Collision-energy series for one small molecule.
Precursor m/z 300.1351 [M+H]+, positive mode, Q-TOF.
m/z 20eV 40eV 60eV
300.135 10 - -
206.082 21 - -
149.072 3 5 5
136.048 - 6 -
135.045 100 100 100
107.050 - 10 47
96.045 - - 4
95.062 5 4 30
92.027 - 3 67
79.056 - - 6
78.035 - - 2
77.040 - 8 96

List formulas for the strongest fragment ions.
206.082 C11H12NO3+, 135.045 C8H7O2+, 107.050 C7H7O+, 95.062 C5H7N2+, 77.040 C6H5+
Deduce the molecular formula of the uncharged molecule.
C16H17N3O3
Annotation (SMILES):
COc1ccc(C(=O)NCCC(=O)Nc2cccnc2)cc1
